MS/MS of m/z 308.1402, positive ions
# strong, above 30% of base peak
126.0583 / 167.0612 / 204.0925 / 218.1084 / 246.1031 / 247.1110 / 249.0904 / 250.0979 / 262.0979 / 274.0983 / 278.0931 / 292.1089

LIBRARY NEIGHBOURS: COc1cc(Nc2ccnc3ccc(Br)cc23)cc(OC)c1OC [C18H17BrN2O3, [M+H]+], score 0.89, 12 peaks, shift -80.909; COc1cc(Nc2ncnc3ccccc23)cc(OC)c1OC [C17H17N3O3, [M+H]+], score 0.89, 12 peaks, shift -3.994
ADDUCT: [M+H]+
FORMULA: C15H18FN3O3
FRAGMENTS: 292.1089 C14H15FN3O3+; 278.0931 C13H13FN3O3+; 274.0983 C14H13FN3O2+; 262.0979 C13H13FN3O2+; 246.1031 C13H13FN3O+; 218.1084 C12H13FN3+; 204.0925 C11H11FN3+; 126.0583 C6H7FN2+
SMILES: O(C)c1c(OC)cc(Nc2ncnc(CC)c2F)cc1OC
INSTRUMENT: Orbitrap ID-X
COLLISION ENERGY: NCE 60%
